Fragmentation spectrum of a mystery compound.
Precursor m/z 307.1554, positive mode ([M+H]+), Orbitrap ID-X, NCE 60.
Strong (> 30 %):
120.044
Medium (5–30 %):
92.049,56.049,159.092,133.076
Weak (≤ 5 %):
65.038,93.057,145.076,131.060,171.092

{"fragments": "159.092 C10H11N2+, 133.076 C8H9N2+, 120.044 C7H6NO+, 92.049 C6H6N+, 56.049 C3H6N+", "formula": "C18H18N4O", "rdbe": "12", "smiles": "Cc1nc2ccccc2n1C1CN(C(=O)Cc2cccnc2)C1"}
